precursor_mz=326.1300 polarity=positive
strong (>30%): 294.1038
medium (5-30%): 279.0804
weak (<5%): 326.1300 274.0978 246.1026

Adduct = [M+H]+
Candidate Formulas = C18H16FN3O2 (+0.2 ppm), C8H14F3N9O2 (+1.4 ppm), C13H19F4N3S (-2.6 ppm); 25 CHNOPSFCl formulas within 5 ppm
Formula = C18H16FN3O2
Precursor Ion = C18H17FN3O2+
Fragments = 294.1038 C17H13FN3O+
Groups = ester; methoxy; aniline nitrogen; benzene ring; pyridine; aryl fluoride
Smiles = COC(=O)c1cnc2nc(C)ccc2c1Nc1cc(F)ccc1C
Instrument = Orbitrap ID-X
Collision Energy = 45% (normalized)
